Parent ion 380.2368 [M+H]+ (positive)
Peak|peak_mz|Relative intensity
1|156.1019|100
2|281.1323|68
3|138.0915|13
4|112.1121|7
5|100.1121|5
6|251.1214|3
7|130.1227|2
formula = C20H33N3O2S
rdbe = 6
smiles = CC1CCN(C(CNC(=O)N2CCC(O)C(C)(C)C2)c2cccs2)CC1
instrument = Orbitrap ID-X
collision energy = NCE 30
